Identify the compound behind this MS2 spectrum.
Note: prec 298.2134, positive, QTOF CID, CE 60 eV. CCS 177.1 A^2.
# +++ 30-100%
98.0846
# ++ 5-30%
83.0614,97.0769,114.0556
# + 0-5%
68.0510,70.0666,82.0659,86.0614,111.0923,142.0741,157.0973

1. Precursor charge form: [M+H]+
2. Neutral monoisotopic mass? 297.2052
3. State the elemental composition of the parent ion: C15H28N3O3+
4. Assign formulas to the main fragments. 142.0741 C6H10N2O2+, 114.0556 C5H8NO2+, 98.0846 C5H10N2+, 97.0769 C5H9N2+, 83.0614 C4H7N2+
5. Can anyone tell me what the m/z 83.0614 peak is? C4H7N2+
6. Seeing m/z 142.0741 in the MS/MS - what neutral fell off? C9H18NO
7. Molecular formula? C15H27N3O3
8. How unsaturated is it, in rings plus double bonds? 4
9. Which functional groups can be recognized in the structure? carboxylic acid; amide; tertiary amine; piperidine; piperazine
10. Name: 2-{4-[2-(3,5-dimethylpiperidin-1-yl)-2-oxoethyl]piperazin-1-yl}acetic acid
11. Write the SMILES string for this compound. C1CN(CC(=O)O)CCN1CC(=O)N1CC(C)CC(C)C1
